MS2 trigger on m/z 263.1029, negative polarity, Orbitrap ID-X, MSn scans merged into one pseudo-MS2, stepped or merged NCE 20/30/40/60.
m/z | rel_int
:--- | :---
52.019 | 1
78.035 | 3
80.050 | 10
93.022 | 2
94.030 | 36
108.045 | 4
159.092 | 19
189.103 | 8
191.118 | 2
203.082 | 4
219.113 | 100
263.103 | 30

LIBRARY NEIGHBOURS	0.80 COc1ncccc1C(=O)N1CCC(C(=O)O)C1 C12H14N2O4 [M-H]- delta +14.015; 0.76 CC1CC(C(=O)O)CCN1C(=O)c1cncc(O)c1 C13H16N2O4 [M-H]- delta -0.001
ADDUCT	[M-H]-
FORMULA	C13H16N2O4
FRAGMENTS	219.113 C12H15N2O2-, 189.103 C11H13N2O-, 159.092 C10H11N2-, 94.030 C5H4NO-, 80.050 C5H6N-
NEUTRAL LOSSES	CO2 (carbon dioxide) to 219.113
SMILES	COc1ccnc(C(=O)NC(CC2CC2)C(=O)O)c1
